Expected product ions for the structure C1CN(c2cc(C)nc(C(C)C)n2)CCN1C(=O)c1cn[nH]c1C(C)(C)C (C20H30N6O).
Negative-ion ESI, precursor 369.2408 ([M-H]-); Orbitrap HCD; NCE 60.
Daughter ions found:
Large (over 30%) at m/z 123.0922 [C7H11N2-], 150.1030 [C8H12N3-], 219.1609 [C12H19N4-].
Medium (5 to 30%) at m/z 65.9980, 108.0324, 164.1187 [C9H14N3-], 176.0823 [C9H10N3O-], 369.2404 [C20H29N6O-].
